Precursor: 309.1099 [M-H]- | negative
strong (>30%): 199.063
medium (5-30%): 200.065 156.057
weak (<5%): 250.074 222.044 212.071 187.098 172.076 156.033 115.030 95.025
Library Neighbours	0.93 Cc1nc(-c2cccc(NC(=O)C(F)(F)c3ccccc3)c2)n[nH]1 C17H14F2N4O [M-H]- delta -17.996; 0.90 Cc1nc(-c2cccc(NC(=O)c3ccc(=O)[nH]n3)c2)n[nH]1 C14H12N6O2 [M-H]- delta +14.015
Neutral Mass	310.1178
Candidate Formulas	C15H14N6O2 (-2.1 ppm), C17H23ClOS (+4.4 ppm), C8H19FN8S2 (+4.4 ppm), C14H21ClF2O3 (+7.9 ppm), C10H20ClFN6S (+9.4 ppm); 43 CHNOPSFCl formulas within 10 ppm
Formula	C15H14N6O2
Fragments	199.063 C10H7N4O-, 156.057 C9H6N3-, 95.025 C4H3N2O-
Groups	amide; methoxy; benzene ring
Smiles	COc1ccc(C(=O)Nc2cccc(-c3n[nH]c(C)n3)c2)nn1
Instrument	Bruker timsTOF Pro 2
Collision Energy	40 eV
Ccs	182.9
